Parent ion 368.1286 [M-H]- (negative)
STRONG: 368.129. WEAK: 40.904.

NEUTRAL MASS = 369.1358
FORMULA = C16H23N3O5S
INSTRUMENT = Orbitrap ID-X
COLLISION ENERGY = NCE 20%
